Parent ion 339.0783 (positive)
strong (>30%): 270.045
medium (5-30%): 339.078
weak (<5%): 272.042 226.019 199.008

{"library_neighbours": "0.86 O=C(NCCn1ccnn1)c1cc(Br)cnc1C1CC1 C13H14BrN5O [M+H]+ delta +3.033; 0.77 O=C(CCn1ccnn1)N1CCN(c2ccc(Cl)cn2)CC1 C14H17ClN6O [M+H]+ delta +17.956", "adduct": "[M+H]+", "candidate_formulas": "C8H15ClF4N6S (+2.0 ppm), C14H18F3O2PS (-2.1 ppm), C15H16Cl2N4O (+2.7 ppm), C10H18F3O7P (-9.5 ppm); 113 CHNOPSFCl formulas within 10 ppm", "formula": "C15H16Cl2N4O", "smiles": "CC1c2cc(Cl)c(Cl)cc2CCN1C(=O)CCn1ccnn1", "instrument": "Bruker timsTOF Pro 2", "collision_energy": "20 eV", "ccs": "183.7"}
